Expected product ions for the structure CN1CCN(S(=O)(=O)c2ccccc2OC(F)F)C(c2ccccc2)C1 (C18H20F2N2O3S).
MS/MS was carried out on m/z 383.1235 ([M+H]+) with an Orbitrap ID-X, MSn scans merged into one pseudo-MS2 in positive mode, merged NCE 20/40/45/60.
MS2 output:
30-100%:
91.054 [C7H7+]	119.073 [C8H9N+]	134.096 [C9H12N+]	146.096 [C10H12N+]	183.011 [C8H7O3S+]	383.123 [C18H21F2N2O3S+]
5-30%:
133.088 [C9H11N+]	144.081 [C10H10N+]
